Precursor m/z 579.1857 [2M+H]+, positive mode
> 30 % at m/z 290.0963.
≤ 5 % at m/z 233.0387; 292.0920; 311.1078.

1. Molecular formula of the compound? C14H15N3O2S
2. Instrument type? Bruker timsTOF Pro 2
3. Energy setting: 20 eV
4. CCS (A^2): 228.8
